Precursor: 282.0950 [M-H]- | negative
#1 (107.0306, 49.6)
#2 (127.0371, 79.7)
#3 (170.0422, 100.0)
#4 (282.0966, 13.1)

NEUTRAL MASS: 283.1020
CANDIDATE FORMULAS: C14H15F2NO3 (+1.0 ppm), C12H17F4NS (+1.7 ppm), C10H14FN7S (+2.6 ppm), C12H12F3N5 (-7.8 ppm), C12H14F5NO (+9.6 ppm); 26 CHNOPSFCl formulas within 10 ppm
FORMULA: C14H15F2NO3
FRAGMENTS: 170.0422 C8H6F2NO-; 127.0371 C7H5F2-; 107.0306 C7H4F-
RDBE: 7
NAME: rac-(1R,2S)-2-[4-(difluoromethyl)benzamido]cyclopentane-1-carboxylic acid
SMILES: O=C(NC1CCCC1C(=O)O)c1ccc(C(F)F)cc1
INSTRUMENT: Bruker timsTOF Pro 2
COLLISION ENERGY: 40 eV
CCS: 166.8
